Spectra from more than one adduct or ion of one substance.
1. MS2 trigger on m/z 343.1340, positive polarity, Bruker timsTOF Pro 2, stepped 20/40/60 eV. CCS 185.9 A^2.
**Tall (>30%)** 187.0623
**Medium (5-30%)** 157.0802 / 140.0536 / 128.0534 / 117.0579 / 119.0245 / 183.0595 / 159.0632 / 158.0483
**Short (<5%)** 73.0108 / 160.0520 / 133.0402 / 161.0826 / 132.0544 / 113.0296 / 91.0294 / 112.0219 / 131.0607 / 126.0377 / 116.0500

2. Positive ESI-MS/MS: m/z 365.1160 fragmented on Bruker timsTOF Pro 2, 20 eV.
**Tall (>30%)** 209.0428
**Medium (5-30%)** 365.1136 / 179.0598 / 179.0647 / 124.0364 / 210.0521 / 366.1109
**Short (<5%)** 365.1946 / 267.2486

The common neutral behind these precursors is 342.1267 from 343.1340 as [M+H]+; 342.1268 from 365.1160 as [M+Na]+.
1. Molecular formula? C16H18N6OS
2. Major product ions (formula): from the [M+H]+ precursor, 187.0623 C9H7N4O+; 157.0802 C7H13N2S+; 140.0536 C7H10NS+; 128.0534 C6H10NS+; 119.0245 C6H3N2O+
3. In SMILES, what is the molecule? Cc1cnc(C(C)CNC(=O)Nc2ccc(-n3cccn3)nc2)s1
4. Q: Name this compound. 3-[2-(5-methyl-1,3-thiazol-2-yl)propyl]-1-[6-(1H-pyrazol-1-yl)pyridin-3-yl]urea
